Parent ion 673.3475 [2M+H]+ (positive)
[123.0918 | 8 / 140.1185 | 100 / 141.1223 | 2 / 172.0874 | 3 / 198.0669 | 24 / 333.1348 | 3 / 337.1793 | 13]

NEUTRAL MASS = 336.1699
FORMULA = C18H20N6O
FRAGMENTS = 337.1793 C18H21N6O+; 198.0669 C11H8N3O+; 172.0874 C10H10N3+; 140.1185 C7H14N3+; 123.0918 C7H11N2+
SMILES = Cc1cc(CC(C)NC(=O)Nc2ccc(-c3ccccc3)nn2)n[nH]1
INSTRUMENT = Bruker timsTOF Pro 2
COLLISION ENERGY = 40 eV
CCS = 243.6
